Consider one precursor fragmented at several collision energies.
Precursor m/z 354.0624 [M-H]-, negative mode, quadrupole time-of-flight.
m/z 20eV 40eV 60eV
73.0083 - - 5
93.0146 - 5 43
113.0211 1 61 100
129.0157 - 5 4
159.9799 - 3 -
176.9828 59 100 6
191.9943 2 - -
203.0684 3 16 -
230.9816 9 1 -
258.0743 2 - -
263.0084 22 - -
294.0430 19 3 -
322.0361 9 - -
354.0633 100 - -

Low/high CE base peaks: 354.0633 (C16H14F2NO4S-) / 113.0211 (C6H3F2-).
Which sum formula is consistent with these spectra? C16H15F2NO4S. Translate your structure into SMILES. COC(=O)C(Cc1ccccc1)NS(=O)(=O)c1cc(F)cc(F)c1.
